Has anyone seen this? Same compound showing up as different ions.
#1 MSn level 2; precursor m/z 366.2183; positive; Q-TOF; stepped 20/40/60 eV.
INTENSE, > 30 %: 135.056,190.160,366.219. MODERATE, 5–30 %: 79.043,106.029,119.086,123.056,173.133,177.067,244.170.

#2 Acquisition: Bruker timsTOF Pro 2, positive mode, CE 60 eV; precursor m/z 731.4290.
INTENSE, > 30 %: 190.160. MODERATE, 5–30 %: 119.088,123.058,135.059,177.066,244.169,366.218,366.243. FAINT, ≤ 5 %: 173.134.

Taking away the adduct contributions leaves 365.2110 from 366.2183 as [M+H]+, 365.2109 from 731.4290 as [2M+H]+.
{"formula": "C22H27N3O2", "fragments": "from the [M+H]+ precursor, 190.160 C13H20N+, 177.067 C9H9N2O2+, 135.056 C7H7N2O+, 119.086 C9H11+, 106.029 C6H4NO+", "smiles": "c1cc(C2CCCN(C(=O)CCNC(=O)c3ccncc3)C2)ccc1CC"}
